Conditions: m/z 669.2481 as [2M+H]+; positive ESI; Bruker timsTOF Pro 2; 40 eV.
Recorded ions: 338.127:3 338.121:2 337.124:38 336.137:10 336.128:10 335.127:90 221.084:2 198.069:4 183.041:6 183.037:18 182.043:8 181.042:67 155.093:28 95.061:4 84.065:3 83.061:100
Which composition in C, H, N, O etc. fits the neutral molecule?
C16H19ClN4O2
Which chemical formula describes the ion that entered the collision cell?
C32H39Cl2N8O4+
For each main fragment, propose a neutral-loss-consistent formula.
155.093 C6H11N4O+; 95.061 C5H7N2+; 83.061 C4H7N2+
Structure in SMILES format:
Cn1cc(CNC(=O)NC2CCCOc3cc(Cl)ccc32)cn1
